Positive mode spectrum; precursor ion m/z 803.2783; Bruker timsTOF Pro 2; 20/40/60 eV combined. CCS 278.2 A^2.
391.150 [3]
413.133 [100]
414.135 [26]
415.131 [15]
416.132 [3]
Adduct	[2M+Na]+
Formula	C20H26N2O2S2
